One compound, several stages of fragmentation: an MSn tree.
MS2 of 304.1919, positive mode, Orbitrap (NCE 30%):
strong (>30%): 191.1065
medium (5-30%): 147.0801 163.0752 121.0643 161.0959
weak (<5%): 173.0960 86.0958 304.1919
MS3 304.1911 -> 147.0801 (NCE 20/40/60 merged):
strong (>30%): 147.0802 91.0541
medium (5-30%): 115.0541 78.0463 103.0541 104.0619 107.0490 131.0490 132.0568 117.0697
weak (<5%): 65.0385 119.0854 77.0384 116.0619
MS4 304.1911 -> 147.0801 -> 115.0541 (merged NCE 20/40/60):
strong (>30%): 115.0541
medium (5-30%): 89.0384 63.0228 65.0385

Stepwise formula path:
C18H26NO3+ -(C8H15NO2)-> C10H11O+ -(CH4O)-> C9H7+
1. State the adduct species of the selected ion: [M+H]+
2. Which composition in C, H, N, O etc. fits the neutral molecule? C18H25NO3
3. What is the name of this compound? [4-(4-methoxyphenyl)oxan-4-yl]-piperidin-1-ylmethanone
4. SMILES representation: COc1ccc(C2(C(=O)N3CCCCC3)CCOCC2)cc1
